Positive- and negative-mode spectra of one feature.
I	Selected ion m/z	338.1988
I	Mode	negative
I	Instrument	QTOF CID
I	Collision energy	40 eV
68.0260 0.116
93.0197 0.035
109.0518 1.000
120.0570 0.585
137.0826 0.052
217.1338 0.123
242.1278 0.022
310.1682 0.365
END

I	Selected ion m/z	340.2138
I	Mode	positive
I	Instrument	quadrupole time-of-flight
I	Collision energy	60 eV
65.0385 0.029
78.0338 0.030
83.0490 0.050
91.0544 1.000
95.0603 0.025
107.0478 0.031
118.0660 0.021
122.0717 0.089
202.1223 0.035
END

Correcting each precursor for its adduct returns 339.2061 from 338.1988 as [M-H]-; 339.2065 from 340.2138 as [M+H]+.
formula: C19H25N5O
fragments: from the [M+H]+ precursor, 202.1223 C13H16NO+; 122.0717 C6H8N3+; 107.0478 C7H7O+; 91.0544 C7H7+; 83.0490 C5H7O+
smiles: CC1CN(Cc2ccccc2)CC1C(=O)NC1(c2nnc[nH]2)CCC1
name: (3S,4S)-1-benzyl-4-methyl-N-[1-(4H-1,2,4-triazol-3-yl)cyclobutyl]pyrrolidine-3-carboxamide
